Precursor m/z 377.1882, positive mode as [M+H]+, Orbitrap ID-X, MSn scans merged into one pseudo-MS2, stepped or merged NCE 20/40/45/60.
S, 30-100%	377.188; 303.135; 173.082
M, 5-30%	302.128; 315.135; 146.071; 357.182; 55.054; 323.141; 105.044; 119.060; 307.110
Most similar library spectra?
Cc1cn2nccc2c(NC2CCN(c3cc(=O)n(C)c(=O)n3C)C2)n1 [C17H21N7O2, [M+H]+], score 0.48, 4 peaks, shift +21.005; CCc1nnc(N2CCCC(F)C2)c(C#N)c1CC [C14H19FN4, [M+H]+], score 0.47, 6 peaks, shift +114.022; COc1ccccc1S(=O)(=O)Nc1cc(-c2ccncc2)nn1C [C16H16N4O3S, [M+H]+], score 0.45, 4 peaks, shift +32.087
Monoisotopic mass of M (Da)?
376.1812
Formula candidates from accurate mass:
C21H21FN6 (-0.7 ppm), C12H27ClF2N6O3 (+2.1 ppm), C17H29ClF4O2 (+4.5 ppm); 42 CHNOPSFCl formulas within 5 ppm
Identify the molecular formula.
C21H21FN6
Main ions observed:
357.182 C21H21N6+; 323.141 C17H16FN6+; 315.135 C18H15N6+; 303.135 C17H15N6+; 302.128 C17H14N6+; 173.082 C9H9N4+; 146.071 C8H8N3+; 55.054 C4H7+
From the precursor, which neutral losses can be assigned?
FH (hydrogen fluoride) to 357.182
2D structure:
Cc1c(F)c(Nc2ccc(-c3cn(C)cn3)cn2)cc2c1ncn2CC1CC1
